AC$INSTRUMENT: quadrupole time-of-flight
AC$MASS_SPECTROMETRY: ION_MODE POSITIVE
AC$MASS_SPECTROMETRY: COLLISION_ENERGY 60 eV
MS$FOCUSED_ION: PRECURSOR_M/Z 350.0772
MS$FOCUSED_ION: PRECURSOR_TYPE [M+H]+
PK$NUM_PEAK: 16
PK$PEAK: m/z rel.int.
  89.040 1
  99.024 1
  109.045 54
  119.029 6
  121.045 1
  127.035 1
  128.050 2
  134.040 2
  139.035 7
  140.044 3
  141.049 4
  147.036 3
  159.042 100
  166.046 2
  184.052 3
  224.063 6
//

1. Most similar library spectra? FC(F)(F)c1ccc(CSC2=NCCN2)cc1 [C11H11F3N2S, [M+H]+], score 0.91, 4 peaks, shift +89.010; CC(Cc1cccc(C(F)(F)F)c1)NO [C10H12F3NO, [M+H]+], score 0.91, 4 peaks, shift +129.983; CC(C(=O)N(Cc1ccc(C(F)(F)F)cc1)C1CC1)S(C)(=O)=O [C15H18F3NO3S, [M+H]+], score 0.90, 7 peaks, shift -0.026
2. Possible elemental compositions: C12H16ClF4NO4 (-1.4 ppm), C13H14F3N3O3S (-2.5 ppm), C19H7N7O (-3.7 ppm), C10H15F4N3O4S (-5.8 ppm), C18H11F4NO2 (-7.6 ppm); 106 CHNOPSFCl formulas within 10 ppm
3. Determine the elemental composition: C13H14F3N3O3S
4. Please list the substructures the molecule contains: sulfone, benzene ring, trifluoromethyl
5. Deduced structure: CCCn1c(O)nnc1S(=O)(=O)Cc1cccc(C(F)(F)F)c1
